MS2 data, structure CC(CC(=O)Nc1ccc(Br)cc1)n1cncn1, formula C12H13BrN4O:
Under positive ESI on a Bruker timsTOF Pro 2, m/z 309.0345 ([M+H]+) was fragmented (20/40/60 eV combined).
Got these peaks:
over 30%: 70.0405	91.0423	169.9607	197.9559	240.0027 | 5 to 30%: 93.0577	142.9498	146.0604	154.9496	161.0843	309.0356
CCS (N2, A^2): 169.6
